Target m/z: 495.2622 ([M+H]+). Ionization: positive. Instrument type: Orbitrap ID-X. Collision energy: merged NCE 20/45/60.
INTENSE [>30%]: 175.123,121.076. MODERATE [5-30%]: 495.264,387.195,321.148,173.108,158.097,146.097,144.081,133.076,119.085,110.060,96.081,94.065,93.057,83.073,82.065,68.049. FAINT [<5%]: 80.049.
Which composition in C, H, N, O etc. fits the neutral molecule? C28H30N8O. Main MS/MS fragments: 321.148 C17H17N6O+, 175.123 C11H15N2+, 121.076 C7H9N2+. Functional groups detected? tertiary amine, benzene ring, pyridine, indole, piperidine, morpholine, pyrazole. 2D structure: c1cncc(CN2CCC(n3ncc4c(N5CCOCC5)nc(-c5ccc6[nH]ccc6c5)nc43)CC2)c1.
